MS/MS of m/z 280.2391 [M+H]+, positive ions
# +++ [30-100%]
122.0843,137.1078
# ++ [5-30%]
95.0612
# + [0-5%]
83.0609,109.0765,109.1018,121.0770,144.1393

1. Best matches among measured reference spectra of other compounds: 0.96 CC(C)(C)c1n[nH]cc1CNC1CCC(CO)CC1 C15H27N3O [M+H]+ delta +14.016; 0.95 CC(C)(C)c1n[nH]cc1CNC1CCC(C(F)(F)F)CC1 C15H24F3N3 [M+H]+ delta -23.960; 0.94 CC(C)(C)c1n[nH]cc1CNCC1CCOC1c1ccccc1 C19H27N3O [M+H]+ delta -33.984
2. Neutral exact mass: 279.2311
3. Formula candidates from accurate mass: C13H30FN3O2 (-1.4 ppm), C16H29N3O (+2.7 ppm), C9H26FN9 (+8.2 ppm)
4. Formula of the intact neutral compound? C16H29N3O
5. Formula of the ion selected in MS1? C16H30N3O+
6. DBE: 4
7. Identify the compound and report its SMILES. CC(C)C1OCCC1CNCc1c[nH]nc1C(C)(C)C
8. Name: [(3-tert-butyl-1H-pyrazol-4-yl)methyl]({[(2R,3R)-2-(propan-2-yl)oxolan-3-yl]methyl})amine
9. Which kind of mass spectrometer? Bruker timsTOF Pro 2
10. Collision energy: 40 eV
11. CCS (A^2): 170.1
